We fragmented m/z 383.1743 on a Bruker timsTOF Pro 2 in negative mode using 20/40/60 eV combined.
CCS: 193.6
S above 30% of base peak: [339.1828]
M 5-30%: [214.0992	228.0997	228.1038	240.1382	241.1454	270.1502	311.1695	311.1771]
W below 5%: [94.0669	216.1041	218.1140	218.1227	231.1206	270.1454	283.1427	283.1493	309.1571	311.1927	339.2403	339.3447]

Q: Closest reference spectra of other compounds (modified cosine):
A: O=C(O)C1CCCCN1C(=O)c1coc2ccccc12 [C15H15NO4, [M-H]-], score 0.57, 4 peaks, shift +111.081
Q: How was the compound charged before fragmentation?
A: [M-H]-
Q: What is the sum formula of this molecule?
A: C20H24N4O4
Q: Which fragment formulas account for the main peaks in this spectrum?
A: 311.1927 C18H23N4O-; 218.1227 C13H16NO2-; 94.0669 C6H8N-
Q: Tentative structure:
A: O1CCC(c2ccc(C(=O)N3CCCC(n4cc(C(=O)O)nn4)C3)cc2)CC1
Q: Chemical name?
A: 1-{1-[4-(oxan-4-yl)benzoyl]piperidin-3-yl}-1H-1,2,3-triazole-4-carboxylic acid
